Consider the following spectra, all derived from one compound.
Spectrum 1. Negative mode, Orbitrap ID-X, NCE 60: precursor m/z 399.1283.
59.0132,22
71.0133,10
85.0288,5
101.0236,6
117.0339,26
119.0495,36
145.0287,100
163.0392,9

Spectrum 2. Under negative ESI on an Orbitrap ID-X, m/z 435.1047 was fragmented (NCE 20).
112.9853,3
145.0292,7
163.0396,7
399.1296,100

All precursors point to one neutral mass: 400.1356 from 399.1283 as [M-H]-; 400.1353 from 435.1047 as [M+Cl]-.
formula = C18H24O10
fragments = from the [M-H]- precursor, 145.0287 C9H5O2-; 119.0495 C8H7O-; 117.0339 C8H5O-; 71.0133 C3H3O2-; 59.0132 C2H3O2-
smiles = O=C(C=Cc1ccc(O)cc1)OC(CO)COC1OC(CO)C(O)C(O)C1O
name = Regaloside H
main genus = Lilium
